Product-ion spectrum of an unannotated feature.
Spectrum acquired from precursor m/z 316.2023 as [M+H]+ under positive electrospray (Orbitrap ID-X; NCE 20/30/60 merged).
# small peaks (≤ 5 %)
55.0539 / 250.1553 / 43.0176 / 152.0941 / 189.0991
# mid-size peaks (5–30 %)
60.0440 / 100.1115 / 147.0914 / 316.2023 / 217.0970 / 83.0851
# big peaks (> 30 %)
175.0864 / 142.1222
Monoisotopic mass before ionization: 315.1947. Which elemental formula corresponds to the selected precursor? C18H26N3O2+. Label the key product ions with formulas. 175.0864 C10H11N2O+, 142.1222 C8H16NO+, 60.0440 C2H6NO+. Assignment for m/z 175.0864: C10H11N2O+. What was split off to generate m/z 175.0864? C8H15NO. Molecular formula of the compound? C18H25N3O2. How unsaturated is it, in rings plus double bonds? 8. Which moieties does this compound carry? amide; lactam; aniline nitrogen; benzene ring. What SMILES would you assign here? Cc1cc2c(cc1C)NC(CC(=O)NC1CCCCC1)C(=O)N2.
